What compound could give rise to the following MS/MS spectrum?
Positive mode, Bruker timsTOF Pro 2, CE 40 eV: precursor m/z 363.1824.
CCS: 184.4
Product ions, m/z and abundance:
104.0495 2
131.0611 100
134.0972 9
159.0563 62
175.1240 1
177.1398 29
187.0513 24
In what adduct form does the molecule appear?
[M+H]+
Determine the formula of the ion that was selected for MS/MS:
C21H23N4O2+
How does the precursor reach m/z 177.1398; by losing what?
C10H6N2O2
Based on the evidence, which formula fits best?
C21H22N4O2
RDB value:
13
Substructure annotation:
amide; aniline nitrogen; benzene ring; piperazine
Can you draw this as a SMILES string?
Cc1cccc(N2CCN(C(=O)Cn3c(=O)cnc4ccccc43)CC2)c1
Common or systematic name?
1-{2-[4-(3-methylphenyl)piperazin-1-yl]-2-oxoethyl}-1,2-dihydroquinoxalin-2-one
